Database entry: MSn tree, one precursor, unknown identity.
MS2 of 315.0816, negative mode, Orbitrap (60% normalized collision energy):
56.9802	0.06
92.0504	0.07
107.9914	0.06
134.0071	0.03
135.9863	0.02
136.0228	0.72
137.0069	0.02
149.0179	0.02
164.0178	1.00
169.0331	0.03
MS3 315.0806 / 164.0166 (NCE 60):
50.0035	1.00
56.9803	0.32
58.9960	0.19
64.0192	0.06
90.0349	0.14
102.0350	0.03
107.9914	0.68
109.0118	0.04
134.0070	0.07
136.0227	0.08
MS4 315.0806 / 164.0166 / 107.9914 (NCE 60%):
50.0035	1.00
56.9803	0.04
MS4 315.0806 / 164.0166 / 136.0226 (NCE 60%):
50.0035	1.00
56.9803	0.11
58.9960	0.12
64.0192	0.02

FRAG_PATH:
C16H15N2O3S-, minus C8H9NO2 gives C8H6NOS-, minus C3H4O gives C5H2NS-
C16H15N2O3S-, minus C8H9NO2 gives C8H6NOS-, minus CO gives C7H6NS-
{"adduct": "[M-H]-", "formula": "C16H16N2O3S", "smiles": "COC(=O)c1c(NC(=O)Nc2ccccc2)sc2c1CCC2"}
